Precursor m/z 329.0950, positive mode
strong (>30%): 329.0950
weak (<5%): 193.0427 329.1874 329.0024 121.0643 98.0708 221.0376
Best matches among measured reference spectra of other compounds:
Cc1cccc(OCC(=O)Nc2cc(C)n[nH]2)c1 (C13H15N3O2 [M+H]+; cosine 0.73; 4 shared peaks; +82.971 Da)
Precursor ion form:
[M+H]+
Enter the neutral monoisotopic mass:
328.0882
What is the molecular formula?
C17H16N2O3S
MS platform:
Orbitrap ID-X
CE:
20% (normalized)
